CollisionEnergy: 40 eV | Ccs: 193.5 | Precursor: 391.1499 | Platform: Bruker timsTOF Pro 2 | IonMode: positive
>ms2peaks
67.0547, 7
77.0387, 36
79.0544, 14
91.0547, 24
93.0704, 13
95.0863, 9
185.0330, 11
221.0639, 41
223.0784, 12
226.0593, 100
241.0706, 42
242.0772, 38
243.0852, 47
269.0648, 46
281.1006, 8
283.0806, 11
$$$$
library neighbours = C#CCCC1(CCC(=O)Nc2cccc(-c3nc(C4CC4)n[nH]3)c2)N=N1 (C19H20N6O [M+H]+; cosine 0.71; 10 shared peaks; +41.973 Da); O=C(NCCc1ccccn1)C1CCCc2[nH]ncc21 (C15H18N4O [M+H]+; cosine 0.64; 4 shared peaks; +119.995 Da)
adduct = [M+H]+
neutral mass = 390.1416
formula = C18H17F3N6O
rdbe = 12
groups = amide; benzene ring; trifluoromethyl; alkyne
smiles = N(C(=O)CCC1(CCC#C)N=N1)c1cc(-c2n[nH]c(C)n2)cc(C(F)(F)F)c1
